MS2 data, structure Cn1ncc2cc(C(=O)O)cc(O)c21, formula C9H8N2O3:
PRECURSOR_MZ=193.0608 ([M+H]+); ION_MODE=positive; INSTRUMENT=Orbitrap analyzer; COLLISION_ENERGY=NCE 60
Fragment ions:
134.0471 999 C7H6N2O+
104.0491 630
95.0488 552
105.0443 484 C6H5N2+
65.0383 480
147.0549 449 C8H7N2O+
94.0648 406
106.0522 385 C6H6N2+
92.0491 361
119.0600 326 C7H7N2+
148.0628 320 C8H8N2O+
79.0413 309
104.0365 275 C6H4N2+
161.0342 253 C8H5N2O2+
107.0362 218
77.0382 208 C6H5+
165.0655 204 C8H9N2O2+
80.0491 173
120.0441 168
122.0597 167
